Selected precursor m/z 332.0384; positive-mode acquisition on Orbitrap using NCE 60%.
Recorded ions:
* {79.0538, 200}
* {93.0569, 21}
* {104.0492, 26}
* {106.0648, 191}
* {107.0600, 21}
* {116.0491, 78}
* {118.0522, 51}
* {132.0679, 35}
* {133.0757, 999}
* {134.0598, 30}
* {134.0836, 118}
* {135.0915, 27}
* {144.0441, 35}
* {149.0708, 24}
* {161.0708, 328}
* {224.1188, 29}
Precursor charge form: [M+H]+. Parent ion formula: C15H15BrN3O+. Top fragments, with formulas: 161.0708 C9H9N2O+; 133.0757 C8H9N2+; 79.0538 C6H7+. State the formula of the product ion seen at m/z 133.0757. C8H9N2+. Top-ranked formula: C15H14BrN3O. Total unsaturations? 10. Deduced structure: O=C(Nc1ccccc1Br)c1ncnc2c1CCCC2.
